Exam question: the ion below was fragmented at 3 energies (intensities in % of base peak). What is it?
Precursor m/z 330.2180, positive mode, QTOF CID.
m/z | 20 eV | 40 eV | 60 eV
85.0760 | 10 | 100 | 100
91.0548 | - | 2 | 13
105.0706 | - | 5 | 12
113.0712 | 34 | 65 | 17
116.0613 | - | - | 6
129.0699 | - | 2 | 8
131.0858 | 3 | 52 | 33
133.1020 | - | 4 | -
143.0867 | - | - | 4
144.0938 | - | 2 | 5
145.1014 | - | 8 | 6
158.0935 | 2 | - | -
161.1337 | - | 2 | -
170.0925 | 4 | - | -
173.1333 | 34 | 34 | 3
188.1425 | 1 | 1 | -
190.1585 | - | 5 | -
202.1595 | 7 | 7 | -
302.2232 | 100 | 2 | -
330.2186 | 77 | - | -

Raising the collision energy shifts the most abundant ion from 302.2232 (C18H28N3O+) to 85.0760 (C4H9N2+).
{"adduct": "[M+H]+", "formula": "C19H27N3O2", "smiles": "Cc1ccc(C2CCN(C(=O)CN3CCNC(=O)C3)C2(C)C)cc1"}
